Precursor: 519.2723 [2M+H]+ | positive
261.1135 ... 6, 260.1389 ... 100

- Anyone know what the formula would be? C14H17N3O2
- Formula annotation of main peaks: 260.1389 C14H18N3O2+
- MS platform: Bruker timsTOF Pro 2
- CE: 20 eV
- CCS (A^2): 233.6
